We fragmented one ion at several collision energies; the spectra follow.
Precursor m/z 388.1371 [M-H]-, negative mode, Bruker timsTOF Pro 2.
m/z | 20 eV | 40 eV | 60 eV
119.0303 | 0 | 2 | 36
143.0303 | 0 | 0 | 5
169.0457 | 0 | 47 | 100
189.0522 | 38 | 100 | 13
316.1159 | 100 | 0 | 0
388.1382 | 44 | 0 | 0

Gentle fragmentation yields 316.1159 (C18H16F2NO2-) as the main ion, while stronger fragmentation makes 169.0457 (C12H6F-) the main ion.
formula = C21H21F2NO4
smiles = O=C(O)CCN(C(=O)c1ccc(-c2ccc(F)cc2)cc1F)C1CCOCC1
